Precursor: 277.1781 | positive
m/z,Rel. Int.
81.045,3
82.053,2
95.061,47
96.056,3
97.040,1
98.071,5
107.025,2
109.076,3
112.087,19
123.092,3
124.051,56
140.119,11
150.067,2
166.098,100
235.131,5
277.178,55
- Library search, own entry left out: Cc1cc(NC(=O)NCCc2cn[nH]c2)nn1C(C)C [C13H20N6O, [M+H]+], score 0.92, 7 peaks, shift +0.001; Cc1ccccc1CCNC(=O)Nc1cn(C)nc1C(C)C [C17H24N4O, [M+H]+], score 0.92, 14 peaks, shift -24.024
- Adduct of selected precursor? [M+H]+
- Formula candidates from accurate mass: C10H21FN6O2 (-0.6 ppm), C11H25N4O2P (-2.5 ppm), C13H20N6O (+3.5 ppm), C18H22F2 (+6.8 ppm), C8H20F4N6 (+8.2 ppm); 12 CHNOPSFCl formulas within 10 ppm
- Molecular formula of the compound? C13H20N6O
- Which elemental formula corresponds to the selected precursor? C13H21N6O+
- Exercise: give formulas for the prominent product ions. 235.131 C10H15N6O+, 166.098 C8H12N3O+, 140.119 C7H14N3+, 124.051 C5H6N3O+, 112.087 C5H10N3+, 98.071 C4H8N3+, 95.061 C5H7N2+, 81.045 C4H5N2+
- What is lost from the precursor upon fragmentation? C3H6 (propene) to 235.131
- Structure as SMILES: CC(C)c1nn(C)cc1NC(=O)NCCc1cn[nH]c1
- Which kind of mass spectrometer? Bruker timsTOF Pro 2
- CE: stepped 20/40/60 eV
- CCS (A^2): 169.0
